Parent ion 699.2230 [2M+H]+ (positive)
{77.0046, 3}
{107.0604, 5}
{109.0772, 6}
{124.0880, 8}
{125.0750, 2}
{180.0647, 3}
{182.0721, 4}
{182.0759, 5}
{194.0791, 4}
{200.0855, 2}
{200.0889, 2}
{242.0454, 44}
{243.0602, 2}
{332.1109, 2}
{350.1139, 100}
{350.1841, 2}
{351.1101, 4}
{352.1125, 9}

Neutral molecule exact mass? 349.1072
Candidate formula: C14H18F3N3O2S
Assign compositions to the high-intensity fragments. 242.0454 C8H11F3NO2S+; 194.0791 C8H11F3NO+; 107.0604 C6H7N2+; 77.0046 C2H5OS+
Connectivity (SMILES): Cn1cc(C2CS(=O)CCN2C(=O)CC2(C(F)(F)F)CC2)cn1
Which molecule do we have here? 3-(1-methyl-1H-pyrazol-4-yl)-4-{2-[1-(trifluoromethyl)cyclopropyl]acetyl}-1lambda4-thiomorpholin-1-one
Instrument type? Bruker timsTOF Pro 2
Collision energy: 20/40/60 eV combined
Collision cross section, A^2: 252.5
